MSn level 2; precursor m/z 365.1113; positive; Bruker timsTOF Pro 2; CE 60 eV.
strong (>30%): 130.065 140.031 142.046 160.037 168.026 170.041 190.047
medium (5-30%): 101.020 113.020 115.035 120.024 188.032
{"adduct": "[M+H]+", "precursor_ion": "C18H16F3N2O3+", "fragments": "160.037 C7H5F3N+; 142.046 C7H6F2N+; 140.031 C7H4F2N+", "formula": "C18H15F3N2O3", "smiles": "Cc1nc(C(F)(F)F)ccc1C(=O)N1Cc2ccccc2CC1C(=O)O"}
